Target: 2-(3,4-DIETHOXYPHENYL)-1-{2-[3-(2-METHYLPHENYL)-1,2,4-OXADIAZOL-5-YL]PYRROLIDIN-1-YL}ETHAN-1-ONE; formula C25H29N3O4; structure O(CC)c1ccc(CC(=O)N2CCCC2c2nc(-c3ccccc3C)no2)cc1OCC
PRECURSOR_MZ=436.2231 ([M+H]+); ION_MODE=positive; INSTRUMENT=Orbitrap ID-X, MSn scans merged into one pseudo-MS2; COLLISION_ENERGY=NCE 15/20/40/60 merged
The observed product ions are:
strong (>30%): 70.0649 276.1595
medium (5-30%): 123.0439 230.1288 436.2237 151.0752 304.1545
weak (<5%): 179.1067 51.0229 133.0758
